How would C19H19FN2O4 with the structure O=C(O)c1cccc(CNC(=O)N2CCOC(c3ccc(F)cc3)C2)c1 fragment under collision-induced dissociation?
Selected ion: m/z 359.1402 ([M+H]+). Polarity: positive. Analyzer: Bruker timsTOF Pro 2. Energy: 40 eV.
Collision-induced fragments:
+ up to 5%: 91.055, 121.046, 144.081, 146.053, 150.071, 178.054
++ 5 to 30%: 103.054, 109.046, 118.066, 123.061, 127.054, 138.072, 147.061, 148.056, 149.064, 162.072
+++ over 30%: 135.048, 137.064, 164.088, 182.099
CCS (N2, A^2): 186.8
